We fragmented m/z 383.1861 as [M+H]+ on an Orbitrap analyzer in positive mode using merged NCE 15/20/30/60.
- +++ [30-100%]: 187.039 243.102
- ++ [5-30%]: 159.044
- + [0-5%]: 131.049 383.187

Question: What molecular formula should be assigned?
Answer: C23H26O5
Question: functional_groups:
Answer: ketone; phenol; benzene ring
Question: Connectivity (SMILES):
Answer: C1(=O)CC(C)(C)CC2=C1C(c1ccc(O)cc1O)C1=C(CC(C)(C)CC1=O)O2
